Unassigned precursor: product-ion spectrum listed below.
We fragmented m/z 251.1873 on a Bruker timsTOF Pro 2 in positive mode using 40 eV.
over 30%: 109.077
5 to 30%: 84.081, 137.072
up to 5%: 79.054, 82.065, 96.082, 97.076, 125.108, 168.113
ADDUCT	[M+H]+
FORMULA	C13H22N4O
GROUPS	amide; secondary amine; piperidine; pyrazole
SMILES	CNC1CCCN(C(=O)Cn2nc(C)cc2C)C1
